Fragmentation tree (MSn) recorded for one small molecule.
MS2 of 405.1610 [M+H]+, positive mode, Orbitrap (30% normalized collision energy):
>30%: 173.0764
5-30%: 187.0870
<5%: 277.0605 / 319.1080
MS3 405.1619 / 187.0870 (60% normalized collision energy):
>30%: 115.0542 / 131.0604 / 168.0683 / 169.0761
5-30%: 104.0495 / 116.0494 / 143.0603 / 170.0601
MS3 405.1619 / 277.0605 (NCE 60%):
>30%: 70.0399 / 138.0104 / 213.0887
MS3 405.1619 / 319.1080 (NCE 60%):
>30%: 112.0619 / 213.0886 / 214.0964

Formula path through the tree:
C24H22FN2O3+, minus C13H11FO2 gives C11H11N2O+
What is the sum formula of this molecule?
C24H21FN2O3
Annotation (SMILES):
CC(C(=O)Nc1cc(C#N)ccc1CCCC(=O)O)c1ccc(F)c2ccccc12
Compound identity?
ONO-AE3-208
